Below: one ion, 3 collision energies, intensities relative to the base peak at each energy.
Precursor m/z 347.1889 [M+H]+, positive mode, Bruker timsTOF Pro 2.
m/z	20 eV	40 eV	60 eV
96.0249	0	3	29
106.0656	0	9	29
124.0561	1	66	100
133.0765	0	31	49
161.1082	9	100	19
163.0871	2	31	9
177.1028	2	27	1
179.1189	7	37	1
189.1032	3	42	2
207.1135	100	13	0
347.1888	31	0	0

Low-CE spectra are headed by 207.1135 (C11H15N2O2+); high-CE spectra are headed by 124.0561 (C7H7FN+).
{"fragments": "207.1135 C11H15N2O2+; 163.0871 C9H11N2O+; 133.0765 C8H9N2+; 124.0561 C7H7FN+; 106.0656 C7H8N+; 96.0249 C5H3FN+", "formula": "C18H23FN4O2", "smiles": "CCn1cc(C(=O)NC(C)c2cncc(F)c2)c(C2CCOCC2)n1"}
